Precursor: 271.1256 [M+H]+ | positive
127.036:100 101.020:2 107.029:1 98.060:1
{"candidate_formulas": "C13H16F2N2O2 (+1.3 ppm), C15H20ClFO (-1.3 ppm), C8H17ClF2N6 (+4.4 ppm), C6H13F3N8O (+7.0 ppm), C19H14N2 (+9.7 ppm); 21 CHNOPSFCl formulas within 10 ppm", "formula": "C13H16F2N2O2", "smiles": "NC(=O)C1(O)CCCN(Cc2ccc(F)cc2F)C1", "instrument": "Bruker timsTOF Pro 2", "collision_energy": "40 eV", "ccs": "155.7"}
